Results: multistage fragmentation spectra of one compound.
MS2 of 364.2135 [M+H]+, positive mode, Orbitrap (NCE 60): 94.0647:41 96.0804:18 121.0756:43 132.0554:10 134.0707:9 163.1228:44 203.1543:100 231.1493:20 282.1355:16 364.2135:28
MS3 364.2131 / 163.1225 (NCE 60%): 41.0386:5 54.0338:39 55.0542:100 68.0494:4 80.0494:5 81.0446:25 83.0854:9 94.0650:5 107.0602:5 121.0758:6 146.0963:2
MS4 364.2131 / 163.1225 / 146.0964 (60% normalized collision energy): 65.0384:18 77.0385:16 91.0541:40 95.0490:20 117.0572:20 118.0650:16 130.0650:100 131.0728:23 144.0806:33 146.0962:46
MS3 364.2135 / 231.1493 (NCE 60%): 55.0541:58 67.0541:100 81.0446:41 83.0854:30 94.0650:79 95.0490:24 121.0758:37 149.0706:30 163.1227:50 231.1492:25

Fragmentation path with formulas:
C21H26N5O+, minus C11H11N3O gives C10H15N2+, minus H3N gives C10H12N+
C21H26N5O+, minus C7H7N3 gives C14H19N2O+
- Provide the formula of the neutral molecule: C21H25N5O
- Candidate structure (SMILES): O=C(Nc1ccc2[nH]ncc2c1)C1CCn2c(cnc2C2CCCCC2)C1
